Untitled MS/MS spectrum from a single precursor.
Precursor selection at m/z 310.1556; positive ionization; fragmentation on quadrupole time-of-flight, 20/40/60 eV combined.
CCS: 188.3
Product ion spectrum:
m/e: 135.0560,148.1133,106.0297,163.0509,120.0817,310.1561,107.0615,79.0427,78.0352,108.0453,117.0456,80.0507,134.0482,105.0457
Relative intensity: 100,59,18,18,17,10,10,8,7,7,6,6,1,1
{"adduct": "[M+H]+", "formula": "C18H19N3O2", "smiles": "Cc1ccc2c(c1)N(C(=O)CNC(=O)c1cccnc1)CCC2", "name": "N-[2-(7-methyl-1,2,3,4-tetrahydroquinolin-1-yl)-2-oxoethyl]pyridine-3-carboxamide"}
